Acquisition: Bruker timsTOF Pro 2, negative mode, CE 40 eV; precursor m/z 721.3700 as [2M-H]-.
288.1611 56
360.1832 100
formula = C20H27NO5
fragments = 360.1832 C20H26NO5-; 288.1611 C17H22NO3-
smiles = C1CC(N(CCC(=O)O)C(=O)c2cccc(OC3CCCC3)c2)CCO1
